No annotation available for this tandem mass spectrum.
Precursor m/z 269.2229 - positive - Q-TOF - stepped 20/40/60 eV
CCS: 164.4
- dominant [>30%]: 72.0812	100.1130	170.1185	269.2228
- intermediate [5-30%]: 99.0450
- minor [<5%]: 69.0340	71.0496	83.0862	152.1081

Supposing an [M+H]+ ion, M works out to 269.2229 - 1.0073 = 268.2156 Da.
Note: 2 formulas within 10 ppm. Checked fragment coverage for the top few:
C15H28N2O2 +2.0 ppm, 100%
C8H25FN8O +7.8 ppm, 89%
C8H25FN8O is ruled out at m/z 99.0450, a fragment that C15H28N2O2 explains as C5H7O2+.
Scoring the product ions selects C15H28N2O2 (mass error +2.0 ppm, RDBE 3).
Here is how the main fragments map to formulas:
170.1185 C9H16NO2+, loss of C6H13N
100.1130 C6H14N+, loss of C9H15NO2
99.0450 C5H7O2+, loss of C10H22N2
72.0812 C4H10N+, loss of C11H19NO2
71.0496 C4H7O+, loss of C11H22N2O
This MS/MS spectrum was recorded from CC1CCCN(C(C)(C)CNC(=O)C2CCOC2)C1, which has the formula C15H28N2O2.
